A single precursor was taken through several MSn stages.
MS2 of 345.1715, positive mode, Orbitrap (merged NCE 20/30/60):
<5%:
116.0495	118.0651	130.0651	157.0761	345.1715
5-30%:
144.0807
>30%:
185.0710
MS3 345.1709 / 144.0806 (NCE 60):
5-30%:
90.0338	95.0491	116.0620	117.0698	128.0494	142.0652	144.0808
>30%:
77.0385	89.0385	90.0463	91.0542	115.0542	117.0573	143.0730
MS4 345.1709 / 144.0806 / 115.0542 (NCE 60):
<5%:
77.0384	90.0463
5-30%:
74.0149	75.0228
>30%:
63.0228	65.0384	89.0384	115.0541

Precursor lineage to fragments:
C21H21N4O+, minus C11H11N3O gives C10H10N+, minus CH3N gives C9H7+
How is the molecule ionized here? [M+H]+. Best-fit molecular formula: C21H20N4O. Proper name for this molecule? N-[2-(1H-indol-3-yl)ethyl]-4-methyl-1-phenyl-1H-pyrazole-5-carboxamide. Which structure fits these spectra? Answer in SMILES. Cc1cnn(-c2ccccc2)c1C(=O)NCCc1c[nH]c2ccccc12.
